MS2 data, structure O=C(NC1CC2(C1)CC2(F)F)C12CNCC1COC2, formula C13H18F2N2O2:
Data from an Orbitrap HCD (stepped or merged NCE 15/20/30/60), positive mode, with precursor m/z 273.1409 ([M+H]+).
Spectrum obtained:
mz = [273.1412, 83.0490, 44.0495, 111.0440, 82.0650, 55.0542, 140.0707, 67.0541, 97.0447, 94.0651, 157.0110, 112.0756, 109.0284, 110.0600, 255.1307]
rel_int = [100, 17, 16, 13, 10, 9, 8, 7, 5, 5, 4, 4, 3, 3, 2]
ion = ["C13H19F2N2O2+", "C5H7O+", "C2H6N+", "C6H7O2+", "C5H8N+", "C4H7+", "C7H10NO2+", "C5H7+", "C6H6F+", "C6H8N+", "", "C6H10NO+", "C6H5O2+", "C6H8NO+", "C13H17F2N2O+"]
